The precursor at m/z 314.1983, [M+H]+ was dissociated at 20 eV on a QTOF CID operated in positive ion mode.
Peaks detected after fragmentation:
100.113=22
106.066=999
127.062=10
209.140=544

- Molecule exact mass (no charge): 313.1903
- State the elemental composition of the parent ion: C17H24N5O+
- Assign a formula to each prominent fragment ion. 209.140 C10H17N4O+, 106.066 C7H8N+
- Which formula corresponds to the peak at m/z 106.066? C7H8N+
- Loss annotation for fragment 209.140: C7H7N
- What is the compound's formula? C17H23N5O
- What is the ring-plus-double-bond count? 9
- Contained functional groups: urea; pyridine; pyrazole
- SMILES: O=C(NCC1CCCC1)Nc1ccn(CCc2ccncc2)n1
